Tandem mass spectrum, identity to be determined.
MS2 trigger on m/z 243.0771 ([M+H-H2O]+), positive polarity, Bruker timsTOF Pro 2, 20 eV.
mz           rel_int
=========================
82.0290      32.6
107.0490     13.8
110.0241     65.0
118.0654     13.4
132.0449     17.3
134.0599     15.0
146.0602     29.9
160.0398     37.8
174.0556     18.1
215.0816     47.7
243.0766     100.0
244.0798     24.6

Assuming [M+H-H2O]+, what neutral mass results? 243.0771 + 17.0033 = 260.0804 Da.
Considering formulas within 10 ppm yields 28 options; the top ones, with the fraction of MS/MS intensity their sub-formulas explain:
C13H12N2O4 +2.6 ppm, 92%
C8H13ClN6O2 +5.9 ppm, 92%
C7H13N6O3P +6.6 ppm, 92%
Equal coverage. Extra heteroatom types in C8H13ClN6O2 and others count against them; C13H12N2O4 stands (+2.6 ppm, RDBE 9).
Fragment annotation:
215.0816 C12H11N2O2+, loss of carbon monoxide (CO)
160.0398 C9H6NO2+, loss of C4H5NO
146.0602 C9H8NO+, loss of C4H3NO2
110.0241 C5H4NO2+, loss of C8H7NO
82.0290 C4H4NO+, loss of C9H7NO2
Portions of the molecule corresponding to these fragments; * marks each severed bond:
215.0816 *c1cc(NC(=O)c2cc(C)no2)ccc1C
160.0398 *C(=O)Nc1ccc(C)c(C(*)=O)c1
110.0241 *C(=O)c1cc(C)no1
82.0290 *c1cc(C)no1
Record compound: 2-methyl-5-(3-methyl-1,2-oxazole-5-amido)benzoic acid [C13H12N2O4] c1c(C)noc1C(=O)Nc1ccc(C)c(C(=O)O)c1
